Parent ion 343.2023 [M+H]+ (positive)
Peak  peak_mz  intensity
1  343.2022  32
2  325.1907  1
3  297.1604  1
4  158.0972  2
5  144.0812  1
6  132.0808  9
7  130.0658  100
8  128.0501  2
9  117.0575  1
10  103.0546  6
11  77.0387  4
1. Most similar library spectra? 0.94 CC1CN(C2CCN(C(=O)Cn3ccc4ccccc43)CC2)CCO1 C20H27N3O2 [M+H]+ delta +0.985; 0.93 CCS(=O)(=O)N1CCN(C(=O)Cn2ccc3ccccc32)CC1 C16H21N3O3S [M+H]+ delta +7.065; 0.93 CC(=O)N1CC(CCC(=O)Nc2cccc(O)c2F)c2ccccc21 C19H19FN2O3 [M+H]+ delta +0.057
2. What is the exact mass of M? 342.1943
3. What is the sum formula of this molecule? C20H26N2O3
4. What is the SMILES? CCOC1CC(O)C12CCN(C(=O)Cn1ccc3ccccc31)CC2
5. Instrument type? Bruker timsTOF Pro 2
6. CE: stepped 20/40/60 eV
7. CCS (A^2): 186.2
